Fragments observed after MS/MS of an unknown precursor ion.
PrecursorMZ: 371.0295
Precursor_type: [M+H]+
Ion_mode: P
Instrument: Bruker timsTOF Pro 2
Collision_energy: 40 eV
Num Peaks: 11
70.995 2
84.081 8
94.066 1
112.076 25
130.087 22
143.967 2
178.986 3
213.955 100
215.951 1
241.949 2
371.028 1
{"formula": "C15H15ClN2O3S2", "smiles": "O=C(O)C1CCN(C(=O)Cc2csc(-c3ccc(Cl)s3)n2)CC1"}
